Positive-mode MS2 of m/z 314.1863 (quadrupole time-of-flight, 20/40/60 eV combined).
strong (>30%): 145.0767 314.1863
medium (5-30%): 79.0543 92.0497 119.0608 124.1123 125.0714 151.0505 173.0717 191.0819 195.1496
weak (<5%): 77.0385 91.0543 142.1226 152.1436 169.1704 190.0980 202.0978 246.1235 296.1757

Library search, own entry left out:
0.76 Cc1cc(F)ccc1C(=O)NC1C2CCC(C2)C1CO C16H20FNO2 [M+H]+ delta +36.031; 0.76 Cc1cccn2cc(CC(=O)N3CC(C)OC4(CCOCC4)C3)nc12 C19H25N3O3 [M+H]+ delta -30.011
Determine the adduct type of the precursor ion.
[M+H]+
Which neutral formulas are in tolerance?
C18H23N3O2 (0.0 ppm), C13H24ClN7 (+2.7 ppm), C11H20FN9O (+4.9 ppm); 26 CHNOPSFCl formulas within 10 ppm
Molecular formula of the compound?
C18H23N3O2
Molecular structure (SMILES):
Cc1cccn2cc(CC(=O)N3CCC(O)CC34CCC4)nc12
